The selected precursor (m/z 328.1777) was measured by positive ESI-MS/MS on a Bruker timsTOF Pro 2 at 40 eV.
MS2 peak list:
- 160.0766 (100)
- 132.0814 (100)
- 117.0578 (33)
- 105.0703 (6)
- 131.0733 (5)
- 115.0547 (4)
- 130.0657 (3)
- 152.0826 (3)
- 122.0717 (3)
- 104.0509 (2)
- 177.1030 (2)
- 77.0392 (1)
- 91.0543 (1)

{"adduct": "[M+H]+", "candidate_formulas": "C12H24F3N5S (-0.1 ppm), C11H27Cl2N7 (-0.2 ppm), C17H21N5O2 (+2.7 ppm), C13H29NO6S (-3.5 ppm), C11H23F2N5O4 (-4.2 ppm); 30 CHNOPSFCl formulas within 10 ppm", "formula": "C17H21N5O2", "precursor_ion": "C17H22N5O2+", "smiles": "Cc1nc(C2CC2)ccc1C(=O)NCC1CCOC1c1ncn[nH]1", "name": "6-cyclopropyl-2-methyl-N-{[(2S,3S)-2-(1H-1,2,4-triazol-5-yl)oxolan-3-yl]methyl}pyridine-3-carboxamide"}
